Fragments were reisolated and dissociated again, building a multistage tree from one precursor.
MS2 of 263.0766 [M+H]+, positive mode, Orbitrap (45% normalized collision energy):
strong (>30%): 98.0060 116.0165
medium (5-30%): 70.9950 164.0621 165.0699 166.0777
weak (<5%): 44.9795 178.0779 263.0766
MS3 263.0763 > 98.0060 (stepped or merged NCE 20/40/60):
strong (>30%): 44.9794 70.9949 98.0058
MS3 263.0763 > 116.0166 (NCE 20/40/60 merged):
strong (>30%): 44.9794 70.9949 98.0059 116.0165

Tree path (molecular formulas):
C12H12FN4S+ -(C8H8FN3)-> C4H4NS+
1. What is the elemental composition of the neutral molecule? C12H11FN4S
2. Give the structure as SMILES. Cn1c(NCc2cscn2)nc2c(F)cccc21
